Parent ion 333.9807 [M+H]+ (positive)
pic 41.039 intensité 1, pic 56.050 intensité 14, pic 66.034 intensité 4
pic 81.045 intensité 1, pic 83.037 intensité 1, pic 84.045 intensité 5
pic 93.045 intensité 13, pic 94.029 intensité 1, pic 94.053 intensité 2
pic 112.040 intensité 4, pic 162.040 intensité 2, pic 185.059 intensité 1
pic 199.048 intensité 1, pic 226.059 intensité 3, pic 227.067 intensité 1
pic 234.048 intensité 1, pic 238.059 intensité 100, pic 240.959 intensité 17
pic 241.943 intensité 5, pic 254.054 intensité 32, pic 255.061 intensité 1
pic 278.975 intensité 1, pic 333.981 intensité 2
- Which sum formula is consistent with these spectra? C11H7BrF3N3O
- MS2 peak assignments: 254.054 C11H7F3N3O+, 240.959 C6H5BrF3N2+, 238.059 C11H7F3N3+, 93.045 C5H5N2+, 66.034 C4H4N+
- NEUTRAL_LOSSES: BrH (hydrogen bromide) to 254.054
- What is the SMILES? Oc1cccnc1Nc1ncc(C(F)(F)F)cc1Br
- MS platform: Orbitrap ID-X
- Collision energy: NCE 60%
